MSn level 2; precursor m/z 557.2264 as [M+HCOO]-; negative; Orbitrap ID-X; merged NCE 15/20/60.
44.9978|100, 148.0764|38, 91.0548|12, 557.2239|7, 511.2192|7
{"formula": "C29H31F3N2O3", "precursor_ion": "C30H32F3N2O5-", "name": "Almorexant", "smiles": "CNC(=O)C(c1ccccc1)N1CCc2cc(OC)c(OC)cc2C1CCc1ccc(C(F)(F)F)cc1"}
